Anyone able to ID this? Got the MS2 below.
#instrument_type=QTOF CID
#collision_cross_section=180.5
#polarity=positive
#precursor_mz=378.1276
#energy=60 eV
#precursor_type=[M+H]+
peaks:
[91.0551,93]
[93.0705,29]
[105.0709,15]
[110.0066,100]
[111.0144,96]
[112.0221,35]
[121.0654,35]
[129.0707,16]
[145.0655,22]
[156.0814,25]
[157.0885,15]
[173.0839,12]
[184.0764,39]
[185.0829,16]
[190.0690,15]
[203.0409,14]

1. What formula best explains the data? C21H19N3O2S
2. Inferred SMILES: Cc1ccc(OCc2nc(Cn3cnc4c(C)cccc4c3=O)cs2)cc1
